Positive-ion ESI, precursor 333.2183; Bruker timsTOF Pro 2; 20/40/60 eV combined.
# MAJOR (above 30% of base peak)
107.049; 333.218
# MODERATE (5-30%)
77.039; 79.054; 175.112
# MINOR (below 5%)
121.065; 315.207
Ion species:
[M+H]+
Candidate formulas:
C19H28N2O3 (+3.1 ppm), C17H30F2N2S (+3.8 ppm), C16H29F5O (-8.5 ppm), C16H30ClFN4 (-9.9 ppm); 19 CHNOPSFCl formulas within 10 ppm
What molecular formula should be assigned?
C19H28N2O3
Annotation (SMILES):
NC(=O)CC1(O)CCCN(Cc2ccccc2OC2CCCC2)C1
